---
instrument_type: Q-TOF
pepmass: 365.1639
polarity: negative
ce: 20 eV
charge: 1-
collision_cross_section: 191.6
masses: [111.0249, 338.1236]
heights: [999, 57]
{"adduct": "[M+HCOO]-", "neutral_mass": "320.1649", "candidate_formulas": "C13H22F2N4O3 (-0.9 ppm), C16H21FN4O2 (+2.6 ppm), C11H22ClFN8 (+5.3 ppm), C19H28S2 (+7.7 ppm), C13H25FN4O2S (-7.9 ppm); 28 CHNOPSFCl formulas within 10 ppm", "formula": "C16H21FN4O2", "precursor_ion": "C17H22FN4O4-", "smiles": "CC(COc1ccccc1F)NC(=O)NC(C)c1cnn(C)c1", "name": "1-[1-(2-fluorophenoxy)propan-2-yl]-3-[1-(1-methyl-1H-pyrazol-4-yl)ethyl]urea"}
